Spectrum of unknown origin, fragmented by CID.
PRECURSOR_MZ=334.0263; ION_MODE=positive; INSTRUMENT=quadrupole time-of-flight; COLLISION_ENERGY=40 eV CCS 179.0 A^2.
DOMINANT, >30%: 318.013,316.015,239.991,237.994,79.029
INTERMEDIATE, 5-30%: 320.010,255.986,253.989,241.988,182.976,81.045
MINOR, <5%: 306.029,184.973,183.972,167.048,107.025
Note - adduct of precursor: [M+H]+. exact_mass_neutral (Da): 333.0184. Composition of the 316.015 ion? C14H8Cl2N5+. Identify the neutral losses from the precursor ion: H2O (water) to 316.015. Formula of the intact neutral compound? C14H9Cl2N5O. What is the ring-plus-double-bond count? 12. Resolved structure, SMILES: c1(-c2cc(NC(=O)c3ccncn3)n[nH]2)cc(Cl)cc(Cl)c1. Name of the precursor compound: N-[5-(3,5-dichlorophenyl)-1H-pyrazol-3-yl]pyrimidine-4-carboxamide.
